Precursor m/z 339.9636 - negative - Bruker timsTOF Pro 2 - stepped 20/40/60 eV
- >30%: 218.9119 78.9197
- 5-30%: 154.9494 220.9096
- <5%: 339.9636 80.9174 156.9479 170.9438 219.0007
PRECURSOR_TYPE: [M-H]-
How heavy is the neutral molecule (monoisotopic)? 340.9721
Parent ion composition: C13H11BrNO3S-
Base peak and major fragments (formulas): 218.9119 C6H4BrO2S-, 154.9494 C6H4Br-, 78.9197 Br-
Peak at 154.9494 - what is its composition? C6H4Br-
If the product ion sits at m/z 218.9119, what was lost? C7H7NO
Which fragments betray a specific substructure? 78.9197 = bromide
So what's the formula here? C13H12BrNO3S
double_bond_equivalents: 8
Present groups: phenol; aniline nitrogen; sulfonamide; benzene ring; aryl bromide
Q: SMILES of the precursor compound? c1(S(=O)(=O)Nc2ccc(C)cc2O)ccc(Br)cc1
Identify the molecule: 4-bromo-N-(2-hydroxy-4-methylphenyl)benzene-1-sulfonamide
